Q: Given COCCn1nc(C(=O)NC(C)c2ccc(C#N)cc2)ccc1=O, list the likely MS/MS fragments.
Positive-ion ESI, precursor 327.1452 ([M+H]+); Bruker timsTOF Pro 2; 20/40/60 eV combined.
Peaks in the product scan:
77.039 : 10 "C6H5+"
80.013 : 6 "C4H2NO+"
97.041 : 3 "C4H5N2O+"
103.055 : 45 "C8H7+"
123.056 : 6 "C6H7N2O+"
128.050 : 2 "C9H6N+"
130.066 : 100 "C9H8N+"
151.051 : 3 "C7H7N2O2+"
166.062 : 74 "C7H8N3O2+"
181.061 : 5 "C8H9N2O3+"
198.088 : 24 "C8H12N3O3+"
295.120 : 32 "C16H15N4O2+"
327.145 : 2 "C17H19N4O3+"
